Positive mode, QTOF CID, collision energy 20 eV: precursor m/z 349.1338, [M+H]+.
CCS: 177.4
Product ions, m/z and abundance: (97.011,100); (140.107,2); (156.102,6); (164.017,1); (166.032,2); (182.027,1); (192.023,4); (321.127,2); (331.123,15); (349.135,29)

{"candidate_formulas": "C16H20N4O3S (+2.6 ppm), C12H19F2N6O2P (-2.9 ppm), C13H18F2N4O5 (+5.7 ppm); 87 CHNOPSFCl formulas within 10 ppm", "formula": "C16H20N4O3S", "groups": "carboxylic acid; amide; piperidine; thiophene", "smiles": "O=C(O)CCC1CCCN(C(=O)c2cn(Cc3cccs3)nn2)C1"}
